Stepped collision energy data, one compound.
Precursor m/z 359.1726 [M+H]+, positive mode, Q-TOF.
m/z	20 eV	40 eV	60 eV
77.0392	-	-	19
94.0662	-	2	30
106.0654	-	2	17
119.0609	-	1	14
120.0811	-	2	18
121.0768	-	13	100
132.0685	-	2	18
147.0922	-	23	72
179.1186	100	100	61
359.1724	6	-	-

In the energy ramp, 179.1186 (C10H15N2O+) starts as the base peak and 121.0768 (C7H9N2+) ends as it.
{"fragments": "179.1186 C10H15N2O+; 147.0922 C9H11N2+; 132.0685 C8H8N2+; 121.0768 C7H9N2+; 120.0811 C8H10N+; 119.0609 C7H7N2+; 106.0654 C7H8N+; 94.0662 C6H8N+", "formula": "C18H22N4O4", "smiles": "n1c(C(=O)NC2CCCc3cn(CCOC)nc32)ccc(C(=O)O)c1C", "name": "6-{[2-(2-methoxyethyl)-4,5,6,7-tetrahydro-2H-indazol-7-yl]carbamoyl}-2-methylpyridine-3-carboxylic acid"}
